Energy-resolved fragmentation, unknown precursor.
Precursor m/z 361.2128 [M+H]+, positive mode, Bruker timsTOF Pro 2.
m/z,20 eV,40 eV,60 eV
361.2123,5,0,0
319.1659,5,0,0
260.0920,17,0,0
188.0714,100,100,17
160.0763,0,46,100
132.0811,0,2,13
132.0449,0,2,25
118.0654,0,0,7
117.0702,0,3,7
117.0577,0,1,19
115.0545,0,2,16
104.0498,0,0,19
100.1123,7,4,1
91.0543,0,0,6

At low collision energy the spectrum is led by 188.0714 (C11H10NO2+); at high energy, 160.0763 (C10H10NO+) takes over.
- Fragment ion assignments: 260.0920 C14H14NO4+; 188.0714 C11H10NO2+; 160.0763 C10H10NO+; 132.0811 C9H10N+; 132.0449 C8H6NO+; 117.0577 C8H7N+; 115.0545 C9H7+; 104.0498 C7H6N+
- Which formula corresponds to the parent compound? C20H28N2O4
- Please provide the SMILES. CC(OC(=O)c1cccc(N2CCCC2=O)c1)C(=O)N(C(C)C)C(C)C
